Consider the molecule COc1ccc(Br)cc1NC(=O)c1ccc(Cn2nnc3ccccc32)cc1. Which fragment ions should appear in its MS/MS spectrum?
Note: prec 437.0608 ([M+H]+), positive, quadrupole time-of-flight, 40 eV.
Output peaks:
{"peaks": [[118.0420, 1.00], [239.0950, 0.42], [290.0184, 0.26, "C14H13BrNO+"], [90.0472, 0.19, "C7H6+"], [211.0996, 0.12], [318.0134, 0.10, "C15H13BrNO2+"], [89.0393, 0.09, "C7H5+"], [224.0713, 0.08, "C14H10NO2+"], [236.0823, 0.05, "C14H10N3O+"], [210.0923, 0.04, "C14H12NO+"], [274.9977, 0.04], [238.0872, 0.04, "C15H12NO2+"]]}
CCS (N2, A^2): 208.3
